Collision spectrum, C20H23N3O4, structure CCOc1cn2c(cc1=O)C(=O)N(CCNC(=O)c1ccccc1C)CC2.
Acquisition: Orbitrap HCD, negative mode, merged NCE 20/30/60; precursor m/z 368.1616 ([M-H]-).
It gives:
M/Z	RelativeIntensity %	ion
109.0163	15	C5H3NO2-
110.0240	34	C5H4NO2-
178.0374	63	C8H6N2O3-
179.0453	59	C8H7N2O3-
207.0765	100	C10H11N2O3-
339.1215	21	C18H17N3O4-
340.1292	16	C18H18N3O4-
368.1610	98	C20H22N3O4-
